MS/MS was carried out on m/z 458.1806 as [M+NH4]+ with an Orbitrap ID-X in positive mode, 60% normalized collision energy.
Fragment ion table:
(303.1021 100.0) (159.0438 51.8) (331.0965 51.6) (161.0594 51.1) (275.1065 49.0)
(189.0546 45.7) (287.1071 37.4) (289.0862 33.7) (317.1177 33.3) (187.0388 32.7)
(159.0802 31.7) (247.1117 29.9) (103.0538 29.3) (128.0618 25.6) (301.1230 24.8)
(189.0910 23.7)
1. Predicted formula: C24H24O8
2. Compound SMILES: c1(C(C)=CC)cc(OC)c(C)c2c1Oc1c(CO)c(O)cc(C(C)=CC(=O)O)c1C(=O)O2
3. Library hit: Auranticin A
